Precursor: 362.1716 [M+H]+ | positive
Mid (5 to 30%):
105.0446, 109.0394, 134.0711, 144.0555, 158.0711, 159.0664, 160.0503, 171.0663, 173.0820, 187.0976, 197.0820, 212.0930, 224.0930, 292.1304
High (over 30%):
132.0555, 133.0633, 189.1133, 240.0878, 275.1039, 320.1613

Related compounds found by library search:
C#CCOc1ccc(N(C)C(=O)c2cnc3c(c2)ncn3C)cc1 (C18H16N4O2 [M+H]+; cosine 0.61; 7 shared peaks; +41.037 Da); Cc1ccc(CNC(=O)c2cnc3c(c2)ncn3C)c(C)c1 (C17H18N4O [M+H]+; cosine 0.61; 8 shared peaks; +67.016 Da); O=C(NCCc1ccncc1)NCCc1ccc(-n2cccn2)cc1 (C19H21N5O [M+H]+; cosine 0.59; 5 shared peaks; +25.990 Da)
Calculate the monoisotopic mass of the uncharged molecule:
361.1651
Empirical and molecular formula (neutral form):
C19H19N7O
Which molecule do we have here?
1-(1H-1,3-BENZODIAZOL-2-YL)-4-(1-ETHYL-1H-PYRAZOL-4-YL)-3-METHYL-1H,4H,5H,6H,7H-PYRAZOLO[3,4-B]PYRIDIN-6-ONE
Molecular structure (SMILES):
CCn1cc(C2CC(=O)Nc3c2c(C)nn3-c2nc3ccccc3[nH]2)cn1
Instrument:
Orbitrap ID-X
Energy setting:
NCE 60
